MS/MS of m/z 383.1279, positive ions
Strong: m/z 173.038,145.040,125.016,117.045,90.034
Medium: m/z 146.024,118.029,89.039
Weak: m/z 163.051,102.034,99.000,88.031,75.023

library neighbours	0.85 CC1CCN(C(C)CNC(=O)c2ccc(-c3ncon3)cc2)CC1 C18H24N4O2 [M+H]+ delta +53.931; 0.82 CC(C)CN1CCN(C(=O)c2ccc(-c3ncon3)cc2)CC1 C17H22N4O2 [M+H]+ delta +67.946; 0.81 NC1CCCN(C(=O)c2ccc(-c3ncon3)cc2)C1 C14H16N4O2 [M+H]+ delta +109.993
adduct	[M+H]+
formula	C20H19ClN4O2
groups	amide, tertiary amine, benzene ring, piperazine, aryl chloride
name	1-[(3-chlorophenyl)methyl]-4-[4-(1,2,4-oxadiazol-3-yl)benzoyl]piperazine
smiles	O=C(c1ccc(-c2ncon2)cc1)N1CCN(Cc2cccc(Cl)c2)CC1
instrument	Bruker timsTOF Pro 2
collision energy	60 eV
ccs	200.8
